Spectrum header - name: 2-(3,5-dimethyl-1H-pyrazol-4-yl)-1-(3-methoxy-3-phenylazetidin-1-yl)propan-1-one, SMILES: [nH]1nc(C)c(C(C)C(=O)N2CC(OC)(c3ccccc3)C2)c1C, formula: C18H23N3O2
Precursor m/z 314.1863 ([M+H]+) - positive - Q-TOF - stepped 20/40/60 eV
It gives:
TALL (> 30 %): 123.0924
MEDIUM (5–30 %): 132.0813 / 151.0872 / 314.1871
SHORT (≤ 5 %): 82.0658 / 83.0736 / 180.1137 / 282.1609
Collision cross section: 185.3
